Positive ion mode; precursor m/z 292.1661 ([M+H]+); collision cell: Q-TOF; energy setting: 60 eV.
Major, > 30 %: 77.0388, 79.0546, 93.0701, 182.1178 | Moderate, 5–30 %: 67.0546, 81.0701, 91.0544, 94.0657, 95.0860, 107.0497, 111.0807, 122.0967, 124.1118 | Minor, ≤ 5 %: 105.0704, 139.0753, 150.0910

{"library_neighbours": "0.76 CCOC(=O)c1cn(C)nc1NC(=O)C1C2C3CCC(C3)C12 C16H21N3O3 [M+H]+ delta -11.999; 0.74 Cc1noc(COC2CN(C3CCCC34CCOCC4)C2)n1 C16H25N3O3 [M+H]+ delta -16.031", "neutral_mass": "291.1583", "formula": "C15H21N3O3", "smiles": "C1CC2CN(Cc3nc(C4CC4)no3)CC2(C(=O)OC)C1"}
